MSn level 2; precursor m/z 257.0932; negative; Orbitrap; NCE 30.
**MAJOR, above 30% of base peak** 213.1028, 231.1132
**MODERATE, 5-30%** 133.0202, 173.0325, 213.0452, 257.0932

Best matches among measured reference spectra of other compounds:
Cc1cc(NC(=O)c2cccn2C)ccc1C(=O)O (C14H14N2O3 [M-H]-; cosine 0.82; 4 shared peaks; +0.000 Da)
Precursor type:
[M-H]-
Which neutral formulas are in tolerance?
C14H14N2O3 (+0.1 ppm), C12H16F2N2S (+1.0 ppm), C7H14N8OS (-2.5 ppm), C9H15ClN6O (+3.4 ppm), C9H17F3N2OS (-3.5 ppm); 12 CHNOPSFCl formulas within 5 ppm
Give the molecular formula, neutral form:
C14H14N2O3
Ring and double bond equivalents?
9
Present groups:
carboxylic acid, benzene ring, pyrimidine
Structure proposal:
O=C(O)c1ccc2c(=O)n3c(nc2c1)CCCCC3
